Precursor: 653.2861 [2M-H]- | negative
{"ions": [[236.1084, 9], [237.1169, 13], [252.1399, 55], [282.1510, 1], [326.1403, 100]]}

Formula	C19H21NO4
Precursor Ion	C38H41N2O8-
Fragments	326.1403 C19H20NO4-, 252.1399 C17H18NO-, 236.1084 C16H14NO-
Groups	carboxylic acid; methoxy; benzene ring; pyridine
Smiles	c1c(C)c(-c2cncc(C3OCCC3C(=O)O)c2)cc(C)c1OC
Instrument	Bruker timsTOF Pro 2
Collision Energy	20/40/60 eV combined
Ccs	244.6
